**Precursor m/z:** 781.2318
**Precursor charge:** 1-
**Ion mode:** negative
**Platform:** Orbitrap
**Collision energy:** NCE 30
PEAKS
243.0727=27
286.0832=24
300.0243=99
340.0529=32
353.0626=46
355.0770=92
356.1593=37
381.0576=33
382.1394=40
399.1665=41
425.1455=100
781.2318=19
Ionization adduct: [M-H]-
So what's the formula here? C39H39ClN8O6S
The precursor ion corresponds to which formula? C39H38ClN8O6S-
Q: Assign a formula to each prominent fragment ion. 286.0832 C14H12N3O4-
What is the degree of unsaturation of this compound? 24
Which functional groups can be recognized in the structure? amide; imide; benzene ring; thiophene; aryl chloride
Output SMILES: Cc1sc2c(c1C)C(c1ccc(Cl)cc1)=NC(CC(=O)NCCCCCC(=O)NCc1cccc3c1C(=O)N(C1CCC(=O)NC1=O)C3=O)c1nnc(C)n1-2
Compound: PROTAC BET Degrader-10
